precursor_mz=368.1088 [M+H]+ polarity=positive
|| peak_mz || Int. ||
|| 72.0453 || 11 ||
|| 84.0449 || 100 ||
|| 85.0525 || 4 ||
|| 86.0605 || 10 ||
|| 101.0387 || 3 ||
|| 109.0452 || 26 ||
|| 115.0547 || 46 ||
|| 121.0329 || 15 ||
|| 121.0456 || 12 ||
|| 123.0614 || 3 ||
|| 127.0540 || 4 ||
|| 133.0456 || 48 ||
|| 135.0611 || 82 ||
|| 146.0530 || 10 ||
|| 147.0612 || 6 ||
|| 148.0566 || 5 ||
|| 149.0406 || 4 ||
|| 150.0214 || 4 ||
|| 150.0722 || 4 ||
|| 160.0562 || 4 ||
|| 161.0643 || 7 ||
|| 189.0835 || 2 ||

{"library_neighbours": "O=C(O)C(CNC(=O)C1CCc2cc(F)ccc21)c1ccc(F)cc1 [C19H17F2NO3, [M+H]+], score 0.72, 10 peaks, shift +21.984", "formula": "C16H18FN3O4S", "precursor_ion": "C16H19FN3O4S+", "fragments": "135.0611 C9H8F+; 133.0456 C9H6F+; 115.0547 C9H7+; 109.0452 C7H6F+; 84.0449 C4H6NO+", "diagnostic_ions": "109.0452 = fluorobenzyl", "groups": "sulfonamide, benzene ring, morpholine, aryl fluoride", "smiles": "C1(c2nnc(C3(c4ccc(F)cc4)CC3)o2)CN(S(C)(=O)=O)CCO1", "name": "2-{5-[1-(4-fluorophenyl)cyclopropyl]-1,3,4-oxadiazol-2-yl}-4-methanesulfonylmorpholine", "instrument": "Bruker timsTOF Pro 2", "collision_energy": "60 eV", "ccs": "177.9"}
